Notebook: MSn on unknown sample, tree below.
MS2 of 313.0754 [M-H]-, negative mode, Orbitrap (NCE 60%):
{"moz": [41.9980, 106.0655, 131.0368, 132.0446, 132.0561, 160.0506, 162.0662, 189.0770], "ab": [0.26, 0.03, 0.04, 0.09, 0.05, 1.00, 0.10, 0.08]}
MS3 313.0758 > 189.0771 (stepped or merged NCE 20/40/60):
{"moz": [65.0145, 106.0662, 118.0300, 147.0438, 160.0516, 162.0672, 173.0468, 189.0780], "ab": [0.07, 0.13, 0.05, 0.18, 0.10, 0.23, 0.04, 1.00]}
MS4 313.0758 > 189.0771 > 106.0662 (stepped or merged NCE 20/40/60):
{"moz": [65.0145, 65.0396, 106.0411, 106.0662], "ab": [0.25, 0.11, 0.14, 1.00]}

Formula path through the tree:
C15H13N4O2S- -(C6H4OS)-> C9H9N4O-
- Molecular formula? C15H14N4O2S
- Structure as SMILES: O=C(Cc1cccs1)N1CCc2nc3cc[nH]n3c(=O)c2C1
